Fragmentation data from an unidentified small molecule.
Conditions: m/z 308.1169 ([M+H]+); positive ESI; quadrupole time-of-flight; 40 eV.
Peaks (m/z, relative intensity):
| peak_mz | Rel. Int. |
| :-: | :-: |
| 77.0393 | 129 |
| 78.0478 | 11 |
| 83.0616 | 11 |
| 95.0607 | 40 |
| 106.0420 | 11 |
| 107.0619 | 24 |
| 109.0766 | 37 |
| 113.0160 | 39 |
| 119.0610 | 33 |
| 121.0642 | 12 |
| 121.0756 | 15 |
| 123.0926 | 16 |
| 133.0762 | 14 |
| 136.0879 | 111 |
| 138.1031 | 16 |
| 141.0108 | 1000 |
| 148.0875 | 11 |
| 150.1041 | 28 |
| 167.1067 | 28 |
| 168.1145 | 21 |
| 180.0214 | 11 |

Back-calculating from [M+H]+, 308.1169 - 1.0073 yields a neutral mass of 307.1096 Da.
Of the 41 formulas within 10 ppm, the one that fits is C15H18ClN3O2 (+2.8 ppm, RDBE 8).
Sub-formulas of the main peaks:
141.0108 C7H6ClO+, loss of C8H13N3O
119.0610 C7H7N2+, loss of C8H12ClNO2
113.0160 C6H6Cl+, loss of C9H13N3O2
109.0766 C6H9N2+, loss of C9H10ClNO2
95.0607 C5H7N2+, loss of C10H12ClNO2
77.0393 C6H5+, loss of C9H14ClN3O2; phenyl
Rough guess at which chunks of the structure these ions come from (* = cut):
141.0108 *Cc1cc(O)cc(Cl)c1
113.0160 *c1cc(*)cc(Cl)c1
95.0607 *C(*)c1cnn(C)c1
All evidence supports C15H18ClN3O2 with the connectivity Cn1cc(C2OCCC2NCc2cc(O)cc(Cl)c2)cn1.
